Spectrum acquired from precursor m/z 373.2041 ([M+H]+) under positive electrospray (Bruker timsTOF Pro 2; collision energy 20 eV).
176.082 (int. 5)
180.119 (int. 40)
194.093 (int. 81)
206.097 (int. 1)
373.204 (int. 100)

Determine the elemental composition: C20H25FN4O2
Please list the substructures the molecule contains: urea, benzene ring, pyrrolidine, pyrazole, aryl fluoride
Top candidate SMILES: c1ccc(CC2CCCN2C(=O)Nc2cc(C3CCCO3)nn2C)cc1F
